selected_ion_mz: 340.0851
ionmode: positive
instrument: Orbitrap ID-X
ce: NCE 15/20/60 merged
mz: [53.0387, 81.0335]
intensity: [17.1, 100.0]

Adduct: [M+H]+
Formula: C15H17NO6S
Fragments: 81.0335 C5H5O+; 53.0387 C4H5+
Smiles: COc1ccc(S(=O)(=O)N(C)Cc2ccco2)c(CC(=O)O)c1
